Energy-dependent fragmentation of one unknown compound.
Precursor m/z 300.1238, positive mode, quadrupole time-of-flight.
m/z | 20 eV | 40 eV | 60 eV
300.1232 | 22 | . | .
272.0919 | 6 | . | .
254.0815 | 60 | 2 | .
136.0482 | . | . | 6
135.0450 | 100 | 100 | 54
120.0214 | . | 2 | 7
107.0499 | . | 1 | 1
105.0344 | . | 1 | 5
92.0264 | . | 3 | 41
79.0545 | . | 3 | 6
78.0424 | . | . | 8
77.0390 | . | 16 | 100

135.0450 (C8H7O2+) is most intense at low collision energy but is overtaken by 77.0390 (C6H5+) at high collision energy.
ADDUCT: [M+H]+
FRAGMENTS: 254.0815 C15H12NO3+, 135.0450 C8H7O2+, 92.0264 C6H4O+, 77.0390 C6H5+
FORMULA: C17H17NO4
SMILES: CCOC(=O)c1cccc(NC(=O)c2ccccc2OC)c1
